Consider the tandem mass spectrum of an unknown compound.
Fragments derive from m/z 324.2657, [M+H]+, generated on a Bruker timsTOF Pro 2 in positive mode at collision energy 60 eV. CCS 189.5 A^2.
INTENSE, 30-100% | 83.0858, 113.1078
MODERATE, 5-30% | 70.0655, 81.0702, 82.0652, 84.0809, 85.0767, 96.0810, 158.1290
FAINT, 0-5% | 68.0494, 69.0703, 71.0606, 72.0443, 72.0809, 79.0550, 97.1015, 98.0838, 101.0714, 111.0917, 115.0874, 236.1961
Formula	C18H33N3O2
Smiles	N1(CC(N)=O)CCCN(C(=O)C2CCC(C(C)(C)C)CC2)CC1
Name	2-[4-(4-tert-butylcyclohexanecarbonyl)-1,4-diazepan-1-yl]acetamide
